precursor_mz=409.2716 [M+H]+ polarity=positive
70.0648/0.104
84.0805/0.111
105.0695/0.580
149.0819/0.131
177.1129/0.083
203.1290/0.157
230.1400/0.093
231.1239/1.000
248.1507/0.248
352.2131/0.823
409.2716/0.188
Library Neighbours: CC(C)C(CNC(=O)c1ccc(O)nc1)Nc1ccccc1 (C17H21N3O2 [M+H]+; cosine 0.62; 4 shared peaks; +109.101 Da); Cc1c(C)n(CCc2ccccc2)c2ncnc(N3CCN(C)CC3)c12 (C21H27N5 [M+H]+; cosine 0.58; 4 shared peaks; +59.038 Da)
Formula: C23H32N6O
Groups: amide, tertiary amine, benzene ring, piperidine, piperazine, pyrimidine
Smiles: CC(NC(=O)C1CCN(c2cncnc2N2CCN(C)CC2)CC1)c1ccccc1
Instrument: Orbitrap ID-X
Collision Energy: NCE 45%
